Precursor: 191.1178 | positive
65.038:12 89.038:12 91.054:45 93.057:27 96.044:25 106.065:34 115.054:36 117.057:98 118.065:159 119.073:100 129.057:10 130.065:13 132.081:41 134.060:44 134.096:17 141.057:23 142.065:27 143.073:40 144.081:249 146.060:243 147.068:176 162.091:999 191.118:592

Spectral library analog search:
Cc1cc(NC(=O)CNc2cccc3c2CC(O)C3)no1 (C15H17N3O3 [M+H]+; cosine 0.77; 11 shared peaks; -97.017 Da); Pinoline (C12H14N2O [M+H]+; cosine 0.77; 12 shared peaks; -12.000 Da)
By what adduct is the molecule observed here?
[M+H]+
Identify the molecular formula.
C11H14N2O
Loss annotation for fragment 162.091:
CH3N
Groups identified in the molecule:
secondary amine, pyridine, piperidine
Structure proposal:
c1cnc2c(c1)COC21CCNCC1
Give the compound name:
5H-Spiro[furo[3,4-b]pyridine-7,4'-piperidine]
Instrument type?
Orbitrap ID-X, MSn scans merged into one pseudo-MS2
Which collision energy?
merged NCE 20/40/45/60
